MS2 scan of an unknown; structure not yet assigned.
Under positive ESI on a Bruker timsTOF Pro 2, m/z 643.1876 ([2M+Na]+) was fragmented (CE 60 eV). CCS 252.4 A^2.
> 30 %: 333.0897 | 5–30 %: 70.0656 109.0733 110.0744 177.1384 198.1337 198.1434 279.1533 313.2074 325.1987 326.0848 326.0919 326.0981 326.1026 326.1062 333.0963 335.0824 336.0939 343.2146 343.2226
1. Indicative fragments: 70.0656 = pyrrolinium (proline/pyrrolidine immonium)
2. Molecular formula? C14H18N2O4S
3. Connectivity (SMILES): CC1CN(S(=O)(=O)c2ccc3c(c2)CCO3)CC1C(N)=O
